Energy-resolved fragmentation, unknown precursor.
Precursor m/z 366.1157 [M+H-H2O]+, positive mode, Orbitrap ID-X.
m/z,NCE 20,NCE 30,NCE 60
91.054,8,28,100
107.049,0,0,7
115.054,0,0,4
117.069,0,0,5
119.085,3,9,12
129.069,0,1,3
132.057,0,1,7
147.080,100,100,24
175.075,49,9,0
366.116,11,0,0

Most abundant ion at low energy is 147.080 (C10H11O+); at high energy it is 91.054 (C7H7+).
Q: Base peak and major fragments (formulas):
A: 175.075 C11H11O2+; 147.080 C10H11O+; 119.085 C9H11+; 91.054 C7H7+
Q: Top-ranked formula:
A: C21H21NO4S
Q: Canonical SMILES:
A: c1cccc(C2(C(=O)NCC(O)(c3ccoc3)c3cccs3)CC2)c1OC
